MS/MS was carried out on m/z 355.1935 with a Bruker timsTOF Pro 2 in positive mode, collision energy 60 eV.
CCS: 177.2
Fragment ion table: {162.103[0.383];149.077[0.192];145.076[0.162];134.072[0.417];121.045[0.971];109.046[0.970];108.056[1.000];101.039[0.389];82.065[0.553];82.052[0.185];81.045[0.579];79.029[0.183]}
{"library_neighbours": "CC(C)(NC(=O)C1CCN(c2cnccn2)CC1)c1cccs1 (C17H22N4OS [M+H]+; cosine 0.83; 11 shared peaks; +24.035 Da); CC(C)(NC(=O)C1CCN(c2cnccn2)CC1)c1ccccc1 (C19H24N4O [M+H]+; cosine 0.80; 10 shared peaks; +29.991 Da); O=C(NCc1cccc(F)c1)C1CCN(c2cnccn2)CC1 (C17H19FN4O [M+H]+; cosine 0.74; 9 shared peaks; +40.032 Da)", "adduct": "[M+H]+", "candidate_formulas": "C17H32F2OS2 (-0.1 ppm), C14H31ClN4O2S (+1.7 ppm), C20H23FN4O (+1.8 ppm), C17H33ClFO2P (-8.0 ppm), C11H27ClN8O3 (-9.2 ppm); 46 CHNOPSFCl formulas within 10 ppm", "formula": "C20H23FN4O", "fragments": "162.103 C9H12N3+; 149.077 C10H10F+; 145.076 C9H9N2+; 121.045 C8H6F+; 109.046 C7H6F+; 82.065 C5H8N+; 81.045 C4H5N2+; 79.029 C4H3N2+", "diagnostic_ions": "109.046 = fluorobenzyl", "groups": "amide; benzene ring; piperidine; aryl fluoride", "smiles": "O=C(NCC1(c2ccc(F)cc2)CC1)C1CCN(c2cnccn2)CC1"}
